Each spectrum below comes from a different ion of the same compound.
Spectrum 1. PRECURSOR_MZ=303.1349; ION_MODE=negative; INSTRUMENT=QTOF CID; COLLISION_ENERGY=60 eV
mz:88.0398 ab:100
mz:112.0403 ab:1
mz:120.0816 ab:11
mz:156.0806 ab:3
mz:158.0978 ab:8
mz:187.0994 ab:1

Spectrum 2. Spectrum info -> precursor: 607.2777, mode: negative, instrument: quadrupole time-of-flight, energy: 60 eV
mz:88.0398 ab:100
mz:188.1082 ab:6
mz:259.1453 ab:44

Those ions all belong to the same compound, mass 304.1422 from 303.1349 as [M-H]-; 304.1425 from 607.2777 as [2M-H]-.
{"formula": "C16H20N2O4", "fragments": "from the [M-H]- precursor, 158.0978 C11H12N-; 156.0806 C11H10N-; 120.0816 C8H10N-; 88.0398 C3H6NO2-", "smiles": "Cc1ccc(N2CCC(C(=O)N(C)CC(=O)O)C2=O)cc1C"}
